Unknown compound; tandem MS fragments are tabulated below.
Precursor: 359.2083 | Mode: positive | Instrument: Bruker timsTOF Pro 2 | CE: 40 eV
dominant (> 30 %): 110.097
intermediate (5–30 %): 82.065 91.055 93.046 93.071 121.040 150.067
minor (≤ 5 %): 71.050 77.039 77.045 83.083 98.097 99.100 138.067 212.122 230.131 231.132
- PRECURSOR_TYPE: [M+H]+
- Give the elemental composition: C19H26N4O3
- Which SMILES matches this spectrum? Cc1cnc(C(=O)N2CCC(NC(=O)CC3(O)CCC3)C23CCC3)cn1
